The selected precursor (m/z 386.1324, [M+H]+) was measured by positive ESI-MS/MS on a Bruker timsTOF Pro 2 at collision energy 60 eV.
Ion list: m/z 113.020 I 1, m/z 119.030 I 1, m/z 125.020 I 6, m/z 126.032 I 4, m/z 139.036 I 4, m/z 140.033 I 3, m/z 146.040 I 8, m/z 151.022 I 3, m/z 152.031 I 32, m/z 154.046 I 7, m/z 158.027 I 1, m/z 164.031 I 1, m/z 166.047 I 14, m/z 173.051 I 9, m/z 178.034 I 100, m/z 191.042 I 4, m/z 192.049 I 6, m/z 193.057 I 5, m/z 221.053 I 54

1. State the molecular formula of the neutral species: C20H17F2N3O3
2. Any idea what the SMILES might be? c12cc(OC)ccc1OCCN2C(=O)c1cc(C)n(-c2ccc(F)cc2F)n1
